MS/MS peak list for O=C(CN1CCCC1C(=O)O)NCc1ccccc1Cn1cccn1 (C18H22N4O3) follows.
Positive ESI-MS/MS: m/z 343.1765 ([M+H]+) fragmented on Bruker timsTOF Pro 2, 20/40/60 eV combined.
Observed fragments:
70.066 19
82.066 9
100.076 70
105.070 9
110.061 25
128.071 100
171.092 23
188.119 17
229.134 11
275.140 30
297.172 52
343.177 68
